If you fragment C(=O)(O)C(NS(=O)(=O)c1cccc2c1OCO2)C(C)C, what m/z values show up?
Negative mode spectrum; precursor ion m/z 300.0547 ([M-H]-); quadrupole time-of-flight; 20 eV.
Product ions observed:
91.020 , 7
121.030 , 15
184.991 , 91
200.002 , 61
300.055 , 100
Collision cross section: 159.9
